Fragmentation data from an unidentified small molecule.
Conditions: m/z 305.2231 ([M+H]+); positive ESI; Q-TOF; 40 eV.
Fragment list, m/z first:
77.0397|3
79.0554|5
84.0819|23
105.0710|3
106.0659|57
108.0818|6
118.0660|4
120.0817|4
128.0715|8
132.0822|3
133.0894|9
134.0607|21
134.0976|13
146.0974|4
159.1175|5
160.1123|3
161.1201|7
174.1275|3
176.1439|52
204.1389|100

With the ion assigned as [M+H]+, the free molecule has mass 305.2231 - 1.0073 = 304.2158.
Entry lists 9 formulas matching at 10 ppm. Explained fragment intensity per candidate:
C18H28N2O2 +2.5 ppm, 100%
C11H25FN8O +7.5 ppm, 66%
C13H26F2N6 -9.5 ppm, 15%
C18H28N2O2 explains the most fragment signal, so it is taken as the formula (+2.5 ppm, 6 rings plus double bonds).
Interpreting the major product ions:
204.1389 C13H18NO+, loss of C5H11NO
176.1439 C12H18N+, loss of C6H11NO2
134.0607 C8H8NO+, loss of C10H21NO
106.0659 C7H8N+, loss of C11H21NO2
84.0819 C5H10N+, loss of C13H19NO2; tetrahydropyridinium (piperidine type)
Identified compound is 1-{2-methyl-3-[(3-methylbutan-2-yl)amino]benzoyl}piperidin-4-ol; C18H28N2O2; Cc1c(NC(C)C(C)C)cccc1C(=O)N1CCC(O)CC1
